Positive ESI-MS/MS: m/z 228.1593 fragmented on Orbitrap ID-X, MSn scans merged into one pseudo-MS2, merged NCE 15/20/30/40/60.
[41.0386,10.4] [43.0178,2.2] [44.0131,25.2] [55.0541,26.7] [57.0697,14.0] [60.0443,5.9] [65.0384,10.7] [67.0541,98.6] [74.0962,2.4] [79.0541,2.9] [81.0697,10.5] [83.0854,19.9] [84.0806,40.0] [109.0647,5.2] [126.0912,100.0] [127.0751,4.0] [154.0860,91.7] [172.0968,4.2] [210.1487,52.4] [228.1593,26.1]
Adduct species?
[M+H]+
So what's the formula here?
C12H21NO3
Enter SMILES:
C1CCC(CC(=O)NC(C)(C)C)(C(=O)O)C1
